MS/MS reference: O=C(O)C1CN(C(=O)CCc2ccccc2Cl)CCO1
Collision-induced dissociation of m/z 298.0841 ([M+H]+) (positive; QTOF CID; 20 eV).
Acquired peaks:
Strong (> 30 %):
132.0663	139.0317	298.0841
Medium (5–30 %):
86.0610	167.0266	252.0792
